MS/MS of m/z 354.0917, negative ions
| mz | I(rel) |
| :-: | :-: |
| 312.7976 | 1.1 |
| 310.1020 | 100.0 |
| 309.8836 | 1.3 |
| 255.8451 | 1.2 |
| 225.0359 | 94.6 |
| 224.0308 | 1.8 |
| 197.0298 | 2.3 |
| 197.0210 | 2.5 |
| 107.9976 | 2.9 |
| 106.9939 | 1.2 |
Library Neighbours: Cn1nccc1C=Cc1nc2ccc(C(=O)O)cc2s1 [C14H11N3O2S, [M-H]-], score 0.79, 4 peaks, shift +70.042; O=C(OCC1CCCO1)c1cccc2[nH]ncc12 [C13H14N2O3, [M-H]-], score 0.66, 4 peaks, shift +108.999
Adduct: [M-H]-
Neutral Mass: 355.0991
Candidate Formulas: C18H17N3O3S (-0.2 ppm), C13H20F2NO6P (-1.8 ppm), C11H23ClN5O2PS (-2.5 ppm), C20H18ClNO3 (+4.1 ppm), C11H22N3O6PS (+6.4 ppm); 94 CHNOPSFCl formulas within 10 ppm
Formula: C18H17N3O3S
Fragments: 310.1020 C17H16N3OS-
Smiles: O=C(O)c1ccc2nc(C=Cc3ccnn3C3CCOCC3)sc2c1
Instrument: Bruker timsTOF Pro 2
Collision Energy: 40 eV
Ccs: 275.8
